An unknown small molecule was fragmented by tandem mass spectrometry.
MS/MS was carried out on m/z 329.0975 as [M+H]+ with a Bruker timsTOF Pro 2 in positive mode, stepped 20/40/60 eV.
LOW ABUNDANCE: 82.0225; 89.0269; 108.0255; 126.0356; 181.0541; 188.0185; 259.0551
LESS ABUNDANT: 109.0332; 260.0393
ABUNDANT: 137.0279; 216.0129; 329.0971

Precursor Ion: C14H18FN2O4S+
Fragments: 260.0393 C10H11FNO4S+; 216.0129 C8H7FNO3S+
Formula: C14H17FN2O4S
Rdbe: 7
Groups: amide, aniline nitrogen, sulfonamide, benzene ring, morpholine, aryl fluoride
Name: N-(2-fluoro-5-{7-oxa-4-azaspiro[2.5]octane-4-carbonyl}phenyl)methanesulfonamide
Smiles: CS(=O)(=O)Nc1cc(C(=O)N2CCOCC23CC3)ccc1F
